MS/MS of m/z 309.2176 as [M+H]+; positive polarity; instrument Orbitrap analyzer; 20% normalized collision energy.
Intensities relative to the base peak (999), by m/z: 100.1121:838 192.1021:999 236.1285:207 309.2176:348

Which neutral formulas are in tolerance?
C17H28N2O3 (+1.1 ppm), C12H29ClN6O (+3.8 ppm), C16H33ClO3 (-4.9 ppm); 8 CHNOPSFCl formulas within 5 ppm
Formula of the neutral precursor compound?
C17H28N2O3
Fragment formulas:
236.1285 C13H18NO3+, 192.1021 C11H14NO2+, 100.1121 C6H14N+
Hydrogen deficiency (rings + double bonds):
5
Propose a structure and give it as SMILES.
CCCCOc1cc(C(=O)OCCN(CC)CC)ccc1N
What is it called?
Oxybuprocaine
